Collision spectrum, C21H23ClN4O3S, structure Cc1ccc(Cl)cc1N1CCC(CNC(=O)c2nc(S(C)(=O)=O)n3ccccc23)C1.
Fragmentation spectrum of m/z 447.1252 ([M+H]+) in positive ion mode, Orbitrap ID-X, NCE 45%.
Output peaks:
• 154.042: 0.08 C8H9ClN+
• 197.038: 0.04 C8H9N2O2S+
• 206.073: 0.09 C12H13ClN+
• 208.089: 0.08 C12H15ClN+
• 223.017: 1.00 C9H7N2O3S+
• 225.033: 0.06 C9H9N2O3S+
• 236.049: 0.03 C10H10N3O2S+
• 241.028: 0.45
